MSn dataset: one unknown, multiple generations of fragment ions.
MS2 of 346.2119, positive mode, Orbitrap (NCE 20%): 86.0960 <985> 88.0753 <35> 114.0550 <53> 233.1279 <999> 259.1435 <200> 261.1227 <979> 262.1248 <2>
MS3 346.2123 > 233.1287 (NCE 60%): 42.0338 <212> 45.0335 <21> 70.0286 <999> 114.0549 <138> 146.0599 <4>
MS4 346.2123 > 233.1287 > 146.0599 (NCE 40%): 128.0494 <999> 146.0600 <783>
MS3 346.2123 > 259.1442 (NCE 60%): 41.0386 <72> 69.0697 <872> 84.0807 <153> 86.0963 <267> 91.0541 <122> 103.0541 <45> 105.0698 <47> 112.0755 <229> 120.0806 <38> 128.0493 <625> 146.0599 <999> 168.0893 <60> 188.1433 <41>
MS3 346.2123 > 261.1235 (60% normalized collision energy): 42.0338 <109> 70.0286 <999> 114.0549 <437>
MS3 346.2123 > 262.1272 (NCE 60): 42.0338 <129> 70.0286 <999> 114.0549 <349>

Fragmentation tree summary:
C19H28N3O3+ -(C6H11NO)-> C13H17N2O2+ -(C4H9NO)-> C9H8NO+
C19H28N3O3+ -(C4H9NO)-> C15H19N2O2+
C19H28N3O3+ -(C5H11N)-> C14H17N2O3+
adduct: [M+H]+
formula: C19H27N3O3
smiles: O=C(NC(Cc1ccccc1)C(=O)N1CCCCC1)N1CCOCC1
